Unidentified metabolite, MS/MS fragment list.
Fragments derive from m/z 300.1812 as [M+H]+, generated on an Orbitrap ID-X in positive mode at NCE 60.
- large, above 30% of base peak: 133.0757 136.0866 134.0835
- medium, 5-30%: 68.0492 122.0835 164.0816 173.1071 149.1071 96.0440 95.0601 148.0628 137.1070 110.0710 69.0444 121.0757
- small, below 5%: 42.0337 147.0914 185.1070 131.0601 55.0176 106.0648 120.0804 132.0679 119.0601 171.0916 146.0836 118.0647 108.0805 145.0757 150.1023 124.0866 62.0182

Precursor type [M+H]+; M(neutral) = 300.1812 - 1.0073 = 299.1739 Da.
Candidates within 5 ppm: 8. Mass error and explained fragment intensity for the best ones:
C11H21F4N5 +2.1 ppm, 27%
C16H21N5O -2.3 ppm, 99%
C8H23ClFN9 -3.3 ppm, 26%
Annotation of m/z 96.0440 as C5H6NO+ requires C16H21N5O; C11H21F4N5 cannot supply it.
Fragment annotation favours C16H21N5O, with a -2.3 ppm error and RDBE of 9.
Subformula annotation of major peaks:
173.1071 C11H13N2+, loss of C5H9N3O
164.0816 C8H10N3O+, loss of C8H12N2
149.1071 C9H13N2+, loss of C7H9N3O
136.0866 C7H10N3+, loss of C9H12N2O
134.0835 C8H10N2+, loss of C8H12N3O
133.0757 C8H9N2+, loss of C8H13N3O
122.0835 C7H10N2+, loss of C9H12N3O
96.0440 C5H6NO+, loss of C11H16N4
68.0492 C4H6N+, loss of C12H16N4O
In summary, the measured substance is Cc1nc2n(n1)CC(C(=O)Nc1ccccc1N(C)C)CC2, of composition C16H21N5O.
